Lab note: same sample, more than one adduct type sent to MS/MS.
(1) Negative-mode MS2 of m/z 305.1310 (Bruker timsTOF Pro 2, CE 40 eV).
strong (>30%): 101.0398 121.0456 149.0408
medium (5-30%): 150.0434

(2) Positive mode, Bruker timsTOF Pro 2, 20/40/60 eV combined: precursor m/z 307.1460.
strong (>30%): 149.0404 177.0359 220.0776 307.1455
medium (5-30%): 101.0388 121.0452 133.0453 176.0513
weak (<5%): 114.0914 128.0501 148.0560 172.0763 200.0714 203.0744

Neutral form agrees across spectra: 306.1383 from 305.1310 as [M-H]-, 306.1387 from 307.1460 as [M+H]+.
1. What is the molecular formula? C16H19FN2O3
2. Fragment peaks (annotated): from the [M-H]- precursor, 149.0408 C9H6FO-, 121.0456 C8H6F-, 101.0398 C8H5-
3. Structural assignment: c1c(F)ccc2c1C=C(C(=O)NCCN1CCOCC1)CO2
